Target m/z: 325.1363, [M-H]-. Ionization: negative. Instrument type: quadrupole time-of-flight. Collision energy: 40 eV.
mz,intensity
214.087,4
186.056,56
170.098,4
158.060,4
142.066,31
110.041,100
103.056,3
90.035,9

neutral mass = 326.1431
precursor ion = C19H18FN2O2-
fragments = 186.056 C11H8NO2-; 158.060 C10H8NO-; 142.066 C10H8N-; 110.041 C6H5FN-; 90.035 C6H4N-
formula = C19H19FN2O2
rdbe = 11
groups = amide; benzene ring; aryl fluoride
smiles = O=C(CNC(=O)c1ccc(C2CCC2)cc1)Nc1cccc(F)c1
name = 2-[(4-cyclobutylphenyl)formamido]-N-(3-fluorophenyl)acetamide
